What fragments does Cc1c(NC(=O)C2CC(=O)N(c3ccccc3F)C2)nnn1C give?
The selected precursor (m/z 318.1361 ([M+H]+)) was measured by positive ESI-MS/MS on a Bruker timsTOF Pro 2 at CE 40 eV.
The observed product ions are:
MAJOR [above 30% of base peak] at m/z 124.056 [C7H7FN+] 113.071.
MODERATE [5-30%] at m/z 195.087 [C8H11N4O2+] 178.066 [C10H9FNO+] 167.093 [C7H11N4O+] 149.082 [C7H9N4+] 125.071 86.060 [C4H8NO+] 85.076 [C4H9N2+] 77.038 [C6H5+].
Collision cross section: 170.6
